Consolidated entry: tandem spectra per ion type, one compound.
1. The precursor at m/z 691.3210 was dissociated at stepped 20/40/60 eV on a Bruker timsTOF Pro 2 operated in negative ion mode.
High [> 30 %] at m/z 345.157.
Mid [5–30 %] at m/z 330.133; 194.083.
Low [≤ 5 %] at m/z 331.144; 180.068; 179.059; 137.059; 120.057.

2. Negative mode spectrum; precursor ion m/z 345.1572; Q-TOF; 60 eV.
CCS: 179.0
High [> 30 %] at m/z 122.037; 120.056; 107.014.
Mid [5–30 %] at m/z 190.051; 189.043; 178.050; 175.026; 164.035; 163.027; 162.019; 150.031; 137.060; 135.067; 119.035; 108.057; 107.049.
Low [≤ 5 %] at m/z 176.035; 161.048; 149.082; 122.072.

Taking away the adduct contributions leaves 346.1641 from 691.3210 as [2M-H]-, 346.1645 from 345.1572 as [M-H]-.
{"formula": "C17H22N4O4", "fragments": "from the [2M-H]- precursor, 345.157 C17H21N4O4-, 194.083 C10H12NO3-, 180.068 C9H10NO3-, 120.057 C6H6N3-", "smiles": "COc1ccc(C(=O)N(C)CC2OCCC2c2ncn[nH]2)cc1OC"}
